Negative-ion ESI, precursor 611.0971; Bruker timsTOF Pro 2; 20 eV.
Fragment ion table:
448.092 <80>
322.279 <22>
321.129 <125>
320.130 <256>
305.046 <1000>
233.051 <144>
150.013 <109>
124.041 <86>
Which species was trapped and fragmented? [2M-H]-. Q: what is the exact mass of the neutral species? 306.0520. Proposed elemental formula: C13H11ClN4O3. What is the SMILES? O=C(NC1(C(=O)O)CC1)c1cn(-c2ccccc2Cl)nn1.
